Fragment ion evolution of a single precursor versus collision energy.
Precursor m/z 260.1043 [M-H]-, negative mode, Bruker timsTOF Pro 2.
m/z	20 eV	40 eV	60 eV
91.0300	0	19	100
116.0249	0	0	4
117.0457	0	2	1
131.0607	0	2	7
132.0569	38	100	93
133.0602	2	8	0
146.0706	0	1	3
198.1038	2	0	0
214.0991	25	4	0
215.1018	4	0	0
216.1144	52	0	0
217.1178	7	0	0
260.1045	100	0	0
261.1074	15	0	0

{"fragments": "216.1144 C12H14N3O-, 214.0991 C12H12N3O-, 132.0569 C7H6N3-", "formula": "C13H15N3O3", "smiles": "Cc1nc(N2CCCC(O)(C(=O)O)C2)ccc1C#N"}
